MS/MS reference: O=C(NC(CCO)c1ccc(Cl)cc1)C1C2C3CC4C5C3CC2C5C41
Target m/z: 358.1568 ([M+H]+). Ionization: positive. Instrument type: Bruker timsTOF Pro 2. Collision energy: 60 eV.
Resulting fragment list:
abundant, >30%: 103.0546 [C8H7+] 125.0156 [C7H6Cl+]
less abundant, 5-30%: 77.0386 [C6H5+] 79.0543 [C6H7+] 89.0384 [C7H5+] 91.0542 [C7H7+] 115.0545 [C9H7+] 116.0621 [C9H8+] 117.0700 [C9H9+] 119.0858 [C9H11+] 139.0312 [C8H8Cl+] 145.1017 [C11H13+] 173.0962 [C12H13O+] 190.1225 [C12H16NO+]
low abundance, <5%: 67.0543 105.0702 [C8H9+] 131.0858 [C10H11+] 151.0316 [C9H8Cl+]
